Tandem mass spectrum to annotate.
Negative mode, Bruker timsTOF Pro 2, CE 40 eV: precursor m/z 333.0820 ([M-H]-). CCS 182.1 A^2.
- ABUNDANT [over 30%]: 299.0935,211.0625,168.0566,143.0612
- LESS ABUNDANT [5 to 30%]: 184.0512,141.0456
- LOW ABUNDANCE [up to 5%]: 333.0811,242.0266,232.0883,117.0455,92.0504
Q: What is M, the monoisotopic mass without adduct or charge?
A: 334.0888
Q: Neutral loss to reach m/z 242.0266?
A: C7H7
Q: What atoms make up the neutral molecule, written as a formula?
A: C18H14N4OS
Q: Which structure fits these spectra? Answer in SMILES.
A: c12cnn(-c3ccccc3)c1nc(SCc1ccccc1)[nH]c2=O
